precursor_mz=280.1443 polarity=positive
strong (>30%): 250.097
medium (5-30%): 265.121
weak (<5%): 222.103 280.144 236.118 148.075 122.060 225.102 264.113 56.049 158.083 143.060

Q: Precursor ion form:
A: [M+H]+
Q: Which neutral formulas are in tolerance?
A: C17H17N3O (-0.5 ppm), C9H19ClFN7 (-1.5 ppm), C14H18FN3O2 (-4.6 ppm); 7 CHNOPSFCl formulas within 5 ppm
Q: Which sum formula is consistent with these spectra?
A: C17H17N3O
Q: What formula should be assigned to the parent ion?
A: C17H18N3O+
Q: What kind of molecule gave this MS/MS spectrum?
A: Organic nitrogen compounds > Organonitrogen compounds > Amines
Q: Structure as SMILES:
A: c1ccc2nc(C)nc(N(C)c3ccc(OC)cc3)c2c1
Q: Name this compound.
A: Verubulin
Q: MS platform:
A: Orbitrap ID-X
Q: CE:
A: 60% (normalized)
